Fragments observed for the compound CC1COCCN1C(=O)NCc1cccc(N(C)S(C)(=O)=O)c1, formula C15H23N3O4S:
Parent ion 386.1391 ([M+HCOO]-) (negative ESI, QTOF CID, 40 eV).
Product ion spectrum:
```text
(262.156,74) C14H20N3O2-
(239.053,8)
(239.048,23)
(212.073,10)
(211.055,33) C9H11N2O2S-
(184.049,5)
(161.072,100) C9H9N2O-
(160.040,19)
(159.057,84) C9H7N2O-
(147.093,13) C9H11N2-
(146.048,5)
(133.075,17)
(132.045,9) C8H6NO-
(78.986,40) CH3O2S-
(76.970,25) CHO2S-
(63.962,10) O2S-
```
Collision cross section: 187.2
